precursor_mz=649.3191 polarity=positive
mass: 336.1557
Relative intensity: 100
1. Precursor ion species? [2M+Na]+
2. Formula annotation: C15H19N7O
3. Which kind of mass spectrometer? Bruker timsTOF Pro 2
4. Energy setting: 20 eV
5. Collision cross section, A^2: 235.5
